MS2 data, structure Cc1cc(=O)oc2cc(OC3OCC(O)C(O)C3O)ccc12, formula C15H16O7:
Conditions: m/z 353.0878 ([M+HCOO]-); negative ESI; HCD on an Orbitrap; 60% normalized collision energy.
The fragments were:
44.998 [100] [CHO2-]
175.039 [95]
